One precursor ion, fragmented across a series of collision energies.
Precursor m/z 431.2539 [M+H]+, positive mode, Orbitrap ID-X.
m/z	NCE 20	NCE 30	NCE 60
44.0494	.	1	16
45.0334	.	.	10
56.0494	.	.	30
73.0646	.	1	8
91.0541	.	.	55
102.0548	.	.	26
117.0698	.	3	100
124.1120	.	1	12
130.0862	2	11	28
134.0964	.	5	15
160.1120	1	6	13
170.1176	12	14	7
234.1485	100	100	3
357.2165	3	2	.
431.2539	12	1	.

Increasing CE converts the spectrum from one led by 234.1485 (C14H20NO2+) to one led by 117.0698 (C9H9+).
Peak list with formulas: 234.1485 C14H20NO2+; 170.1176 C9H16NO2+; 160.1120 C11H14N+; 134.0964 C9H12N+; 130.0862 C6H12NO2+; 124.1120 C8H14N+; 117.0698 C9H9+; 102.0548 C4H8NO2+. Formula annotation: C24H34N2O5. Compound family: Amino acids, peptides, and analogues. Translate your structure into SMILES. CCOC(=O)C(CCc1ccccc1)NC(C)C(=O)N1C(C(=O)O)CC2CCCCC21. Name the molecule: trandolapril.
